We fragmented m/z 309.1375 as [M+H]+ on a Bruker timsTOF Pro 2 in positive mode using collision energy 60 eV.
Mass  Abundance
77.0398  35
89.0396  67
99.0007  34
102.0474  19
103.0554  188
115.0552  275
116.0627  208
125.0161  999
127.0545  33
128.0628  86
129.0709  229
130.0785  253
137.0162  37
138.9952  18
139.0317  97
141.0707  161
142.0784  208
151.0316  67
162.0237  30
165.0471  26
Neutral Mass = 308.1292
Candidate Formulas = C15H26Cl2O2 (-2.5 ppm), C16H21ClN2O2 (+3.5 ppm), C10H20N4O7 (-9.7 ppm); 36 CHNOPSFCl formulas within 10 ppm
Formula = C16H21ClN2O2
Precursor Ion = C16H22ClN2O2+
Diagnostic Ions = 125.0161 = chlorobenzyl
Smiles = NC1CCN(C(=O)C2(c3ccccc3Cl)CCOCC2)C1
